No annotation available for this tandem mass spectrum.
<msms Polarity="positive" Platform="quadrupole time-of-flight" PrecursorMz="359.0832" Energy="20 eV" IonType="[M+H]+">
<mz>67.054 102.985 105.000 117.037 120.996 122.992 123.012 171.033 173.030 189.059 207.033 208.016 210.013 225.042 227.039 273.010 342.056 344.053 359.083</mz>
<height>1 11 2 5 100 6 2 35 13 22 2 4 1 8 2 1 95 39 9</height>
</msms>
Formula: C15H19ClN2O4S
Smiles: NC(=O)c1cc(NC(=O)CCS(=O)(=O)C2CCCC2)ccc1Cl
